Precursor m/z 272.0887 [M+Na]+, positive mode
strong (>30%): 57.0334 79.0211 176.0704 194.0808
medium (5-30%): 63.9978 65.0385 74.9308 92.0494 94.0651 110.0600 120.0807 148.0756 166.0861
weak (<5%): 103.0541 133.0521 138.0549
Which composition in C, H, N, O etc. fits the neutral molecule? C13H15NO4
Precursor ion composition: C13H15NNaO4+
Determine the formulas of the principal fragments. 194.0808 C10H12NO3+, 176.0704 C10H10NO2+, 166.0861 C9H12NO2+, 148.0756 C9H10NO+, 120.0807 C8H10N+, 94.0651 C6H8N+, 92.0494 C6H6N+, 57.0334 C3H5O+
In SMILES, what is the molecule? COc1ccc(C)cc1N1CC(C(=O)O)CC1=O
What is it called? 1-(2-methoxy-5-methylphenyl)-5-oxopyrrolidine-3-carboxylic acid
MS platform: Orbitrap ID-X, MSn scans merged into one pseudo-MS2
CE: merged NCE 20/30/40/60
